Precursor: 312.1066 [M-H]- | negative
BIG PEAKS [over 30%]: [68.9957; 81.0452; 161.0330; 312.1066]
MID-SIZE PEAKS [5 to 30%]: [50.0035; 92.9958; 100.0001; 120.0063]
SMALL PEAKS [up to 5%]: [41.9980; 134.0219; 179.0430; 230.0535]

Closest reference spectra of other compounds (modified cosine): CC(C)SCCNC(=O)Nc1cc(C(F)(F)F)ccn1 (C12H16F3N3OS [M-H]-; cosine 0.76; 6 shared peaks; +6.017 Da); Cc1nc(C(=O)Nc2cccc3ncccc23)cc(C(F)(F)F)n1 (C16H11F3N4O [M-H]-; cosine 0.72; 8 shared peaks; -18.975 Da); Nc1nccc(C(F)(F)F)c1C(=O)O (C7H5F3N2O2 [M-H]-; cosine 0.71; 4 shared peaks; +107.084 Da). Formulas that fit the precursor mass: C16H13F2N5 (-0.1 ppm), C8H17F2N7O2S (+2.0 ppm), C12H25Cl2N3S (-2.4 ppm), C13H14F3N5O (-3.7 ppm), C9H20ClN5O5 (-4.5 ppm); 18 CHNOPSFCl formulas within 5 ppm. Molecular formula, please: C13H14F3N5O. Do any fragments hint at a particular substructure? 41.9980 = cyanate. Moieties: amide; imidazole; pyrimidine; trifluoromethyl. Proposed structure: Cc1nc(C(=O)NCCn2ccnc2C)cc(C(F)(F)F)n1. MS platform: Orbitrap ID-X, MSn scans merged into one pseudo-MS2. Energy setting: merged NCE 20/30/40/60.
